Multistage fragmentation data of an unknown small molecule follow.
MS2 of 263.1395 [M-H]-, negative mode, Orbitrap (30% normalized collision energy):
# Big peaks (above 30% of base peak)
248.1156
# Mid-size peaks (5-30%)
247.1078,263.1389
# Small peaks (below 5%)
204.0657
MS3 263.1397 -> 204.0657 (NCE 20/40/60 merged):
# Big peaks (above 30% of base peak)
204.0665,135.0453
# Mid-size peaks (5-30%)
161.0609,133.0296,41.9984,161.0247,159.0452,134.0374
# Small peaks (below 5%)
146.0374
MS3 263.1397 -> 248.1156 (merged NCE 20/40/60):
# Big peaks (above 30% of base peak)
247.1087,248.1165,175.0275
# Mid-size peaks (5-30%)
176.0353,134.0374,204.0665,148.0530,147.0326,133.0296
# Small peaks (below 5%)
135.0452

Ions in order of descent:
C14H19N2O3- -(C3H9N)-> C11H10NO3-
C14H19N2O3- -(CH3)-> C13H16N2O3-
{"formula": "C14H20N2O3", "smiles": "COc1cc(C=CC(=O)NCCCCN)ccc1O", "name": "Feruloylputrescine"}
